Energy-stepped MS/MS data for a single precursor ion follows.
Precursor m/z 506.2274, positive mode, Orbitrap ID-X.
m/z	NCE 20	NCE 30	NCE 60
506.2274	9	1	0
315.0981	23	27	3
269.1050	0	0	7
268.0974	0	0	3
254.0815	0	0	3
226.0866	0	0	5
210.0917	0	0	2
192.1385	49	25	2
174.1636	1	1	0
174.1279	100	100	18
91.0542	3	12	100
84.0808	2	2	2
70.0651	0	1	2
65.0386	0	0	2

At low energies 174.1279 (C12H16N+) dominates the spectrum; 91.0542 (C7H7+) does so at high energies.
Adduct:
[M+H]+
Key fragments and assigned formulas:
315.0981 C16H15N2O5+; 192.1385 C12H18NO+; 174.1279 C12H16N+; 91.0542 C7H7+
Determine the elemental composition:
C28H31N3O6
Which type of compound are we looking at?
Benzylpiperidines
Substance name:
Benidipine
What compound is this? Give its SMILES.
[O-][N+](=O)c1cccc(C2C(C(=O)OC)=C(C)NC(C)=C2C(=O)OC2CCCN(Cc3ccccc3)C2)c1
